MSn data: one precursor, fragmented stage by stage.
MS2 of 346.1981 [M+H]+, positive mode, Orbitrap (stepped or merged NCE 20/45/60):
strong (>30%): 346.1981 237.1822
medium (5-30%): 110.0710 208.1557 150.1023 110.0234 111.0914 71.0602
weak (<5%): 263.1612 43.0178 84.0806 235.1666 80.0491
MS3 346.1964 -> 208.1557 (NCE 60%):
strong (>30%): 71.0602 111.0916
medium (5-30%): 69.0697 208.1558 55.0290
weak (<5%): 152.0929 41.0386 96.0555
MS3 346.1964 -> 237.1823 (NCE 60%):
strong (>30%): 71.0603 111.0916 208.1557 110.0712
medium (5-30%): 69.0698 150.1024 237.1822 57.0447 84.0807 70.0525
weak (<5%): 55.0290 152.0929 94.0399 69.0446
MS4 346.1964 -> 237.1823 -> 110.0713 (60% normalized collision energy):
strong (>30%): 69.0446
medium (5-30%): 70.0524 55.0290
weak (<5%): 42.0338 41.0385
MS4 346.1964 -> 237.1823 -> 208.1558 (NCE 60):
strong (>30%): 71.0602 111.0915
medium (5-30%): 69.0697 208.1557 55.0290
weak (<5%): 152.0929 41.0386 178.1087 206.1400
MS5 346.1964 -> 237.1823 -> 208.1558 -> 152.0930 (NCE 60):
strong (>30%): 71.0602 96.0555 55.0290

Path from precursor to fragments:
C16H24N7O2+ -(C6H6N2O2)-> C10H18N5+
C16H24N7O2+ -(C5H3NO2)-> C11H21N6+ -(CH3N)-> C10H18N5+ -(C4H8)-> C6H10N5+
{"formula": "C16H23N7O2", "smiles": "Cc1oncc1C(=O)NCc1nc(N(C)C)nc(N2CCCCC2)n1"}
